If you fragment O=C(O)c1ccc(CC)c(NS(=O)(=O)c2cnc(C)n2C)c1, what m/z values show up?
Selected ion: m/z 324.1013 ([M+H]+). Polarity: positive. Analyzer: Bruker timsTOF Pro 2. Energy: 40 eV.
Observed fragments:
Major, over 30% | 96.0685 / 150.0555
Moderate, 5 to 30% | 81.0451 / 95.0607 / 118.0652 / 119.0731 / 120.0810 / 165.0787 / 210.0224 / 306.0911
Minor, up to 5% | 111.0554 / 146.0606 / 148.0758 / 159.0225 / 161.0378 / 164.0711
Collision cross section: 168.9
